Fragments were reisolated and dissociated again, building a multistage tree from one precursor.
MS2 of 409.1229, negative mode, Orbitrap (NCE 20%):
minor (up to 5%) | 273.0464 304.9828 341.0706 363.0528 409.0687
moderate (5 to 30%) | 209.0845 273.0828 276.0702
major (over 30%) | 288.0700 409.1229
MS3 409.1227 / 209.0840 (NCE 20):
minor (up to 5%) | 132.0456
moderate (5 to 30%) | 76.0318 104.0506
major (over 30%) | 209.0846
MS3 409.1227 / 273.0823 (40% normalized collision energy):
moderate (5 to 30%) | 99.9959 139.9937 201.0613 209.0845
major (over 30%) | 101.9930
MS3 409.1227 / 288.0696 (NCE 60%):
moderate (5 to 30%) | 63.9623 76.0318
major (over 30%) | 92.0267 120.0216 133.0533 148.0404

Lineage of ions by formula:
C22H21N2O4S-, minus C7H7NO gives C15H14NO3S-
adduct: [M-H]-
formula: C22H22N2O4S
smiles: COc1ccccc1N(C)S(=O)(=O)c1ccc(C(=O)NCc2ccccc2)cc1
